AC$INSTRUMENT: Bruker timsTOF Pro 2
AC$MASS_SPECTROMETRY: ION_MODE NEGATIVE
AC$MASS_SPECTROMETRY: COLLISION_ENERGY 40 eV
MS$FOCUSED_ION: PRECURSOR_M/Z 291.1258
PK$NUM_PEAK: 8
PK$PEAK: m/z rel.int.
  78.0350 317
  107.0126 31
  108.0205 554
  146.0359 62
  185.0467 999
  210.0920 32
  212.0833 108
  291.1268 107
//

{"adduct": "[M-H]-", "formula": "C17H16N4O", "smiles": "Cc1ccc(Cn2nccc2NC(=O)c2cccnc2)cc1", "name": "N-{1-[(4-methylphenyl)methyl]-1H-pyrazol-5-yl}pyridine-3-carboxamide"}
